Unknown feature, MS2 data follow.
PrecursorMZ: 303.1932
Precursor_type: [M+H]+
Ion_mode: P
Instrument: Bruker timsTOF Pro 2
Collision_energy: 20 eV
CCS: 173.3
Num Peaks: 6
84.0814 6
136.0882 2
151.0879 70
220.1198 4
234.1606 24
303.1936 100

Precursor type [M+H]+; M(neutral) = 303.1932 - 1.0073 = 302.1859 Da.
Considering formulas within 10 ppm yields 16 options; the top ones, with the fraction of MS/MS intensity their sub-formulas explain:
C15H22N6O +1.4 ppm, 100%
C12H23FN6O2 -2.4 ppm, 96%
C12H26N6OS -9.8 ppm, 96%
C15H22N6O accounts for the largest share of fragment intensity and is selected (+1.4 ppm, RDBE 8).
Main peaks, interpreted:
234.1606 C13H20N3O+, loss of C2H3N3
151.0879 C8H11N2O+, loss of C7H12N4
84.0814 C5H10N+, loss of C10H13N5O; tetrahydropyridinium (piperidine type)
Substructure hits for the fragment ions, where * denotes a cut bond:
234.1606 *C1CCCCN1C(=O)c1cc(C(C)C)n(C)n1
151.0879 *C(=O)c1cc(C(C)C)n(C)n1
84.0814 *C1CCCCN1*
Match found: C15H22N6O / CC(C)c1cc(C(=O)N2CCCCC2c2nc[nH]n2)nn1C
